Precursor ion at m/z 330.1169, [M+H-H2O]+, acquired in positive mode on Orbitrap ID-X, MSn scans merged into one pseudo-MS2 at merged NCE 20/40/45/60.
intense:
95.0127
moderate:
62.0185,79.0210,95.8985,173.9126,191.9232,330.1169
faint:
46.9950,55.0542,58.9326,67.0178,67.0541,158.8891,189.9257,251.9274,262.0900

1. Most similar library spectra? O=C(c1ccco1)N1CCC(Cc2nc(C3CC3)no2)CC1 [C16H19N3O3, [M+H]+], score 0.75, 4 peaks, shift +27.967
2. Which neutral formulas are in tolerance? C19H17N5S (-0.8 ppm), C11H21N7O2S2 (+1.1 ppm), C18H21NO4S (+3.1 ppm), C16H23F2NOS2 (+3.7 ppm); 36 CHNOPSFCl formulas within 5 ppm
3. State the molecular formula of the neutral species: C18H21NO4S
4. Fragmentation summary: 262.0900 C14H16NO2S+; 95.0127 C5H3O2+
5. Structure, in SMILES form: CC(C)(C)C1CCc2c(sc(NC(=O)c3ccco3)c2C(=O)O)C1
6. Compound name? CaCCinh-A01
